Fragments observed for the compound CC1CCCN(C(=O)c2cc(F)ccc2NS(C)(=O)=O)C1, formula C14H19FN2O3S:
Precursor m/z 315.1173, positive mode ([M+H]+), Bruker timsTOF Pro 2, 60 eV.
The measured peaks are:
strong (>30%): 98.097 [C6H12N+] 109.033 110.040 [C6H5FN+] 122.041 [C7H5FN+] 137.028 138.035 [C7H5FNO+]
medium (5-30%): 110.017 111.048
CCS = 166.3
